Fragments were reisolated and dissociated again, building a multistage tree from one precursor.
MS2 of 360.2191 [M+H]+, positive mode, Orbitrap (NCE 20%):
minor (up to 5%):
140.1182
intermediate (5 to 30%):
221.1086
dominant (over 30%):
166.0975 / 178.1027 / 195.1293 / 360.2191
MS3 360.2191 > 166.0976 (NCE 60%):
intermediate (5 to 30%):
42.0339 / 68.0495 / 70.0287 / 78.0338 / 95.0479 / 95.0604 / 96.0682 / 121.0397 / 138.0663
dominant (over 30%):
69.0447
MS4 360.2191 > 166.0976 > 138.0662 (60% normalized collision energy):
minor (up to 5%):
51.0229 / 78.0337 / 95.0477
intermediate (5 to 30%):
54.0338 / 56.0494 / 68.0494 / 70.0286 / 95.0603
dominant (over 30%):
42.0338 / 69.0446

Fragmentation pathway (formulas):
C19H27FN5O+ -(C11H15FN2)-> C8H12N3O+ -(C2H4)-> C6H8N3O+
- What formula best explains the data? C19H26FN5O
- Deduced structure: CCn1nc(C)c(NC(=O)NC2CCCN(c3ccccc3F)C2)c1C
